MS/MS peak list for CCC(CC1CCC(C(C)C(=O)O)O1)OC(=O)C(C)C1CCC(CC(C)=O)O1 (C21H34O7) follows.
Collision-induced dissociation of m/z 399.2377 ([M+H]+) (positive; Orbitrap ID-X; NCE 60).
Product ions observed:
43.018 [55] C2H3O+
55.054 [40] C4H7+
67.054 [35] C5H7+
79.054 [24] C6H7+
81.070 [100] C6H9+
95.085 [47] C7H11+
123.080 [34] C8H11O+
127.075 [47] C7H11O2+
